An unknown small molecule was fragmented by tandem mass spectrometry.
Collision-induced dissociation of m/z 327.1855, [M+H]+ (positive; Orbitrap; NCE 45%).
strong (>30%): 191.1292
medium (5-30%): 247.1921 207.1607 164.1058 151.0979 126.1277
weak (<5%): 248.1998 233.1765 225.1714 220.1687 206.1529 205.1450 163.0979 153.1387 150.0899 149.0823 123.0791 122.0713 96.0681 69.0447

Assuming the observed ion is [M+H]+, M is 327.1855 - 1.0073 = 326.1782 Da.
Candidates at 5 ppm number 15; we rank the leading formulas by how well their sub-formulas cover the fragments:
C15H26N4O2S +1.8 ppm, 100%
C13H20F2N8 +1.0 ppm, 93%
C10H21F3N8O -2.5 ppm, 39%
Anyone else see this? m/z 247.1921 fits C14H23N4+ from C15H26N4O2S but nothing from C13H20F2N8.
C15H26N4O2S is favoured by the fragmentation data (+1.8 ppm; RDBE 5).
Interpretation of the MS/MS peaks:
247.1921 C14H23N4+, loss of CH4O2S
207.1607 C11H19N4+, loss of C4H8O2S
191.1292 C10H15N4+, loss of C5H12O2S
164.1058 C8H12N4+, loss of C7H15O2S
151.0979 C7H11N4+, loss of C8H16O2S
Fragment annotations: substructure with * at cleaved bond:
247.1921 *Cc1nnc(N2CCC(C(C)(C)C)C2)n1CC=C
Everything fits C=CCn1c(CS(C)(=O)=O)nnc1N1CCC(C(C)(C)C)C1, a C15H26N4O2S molecule.
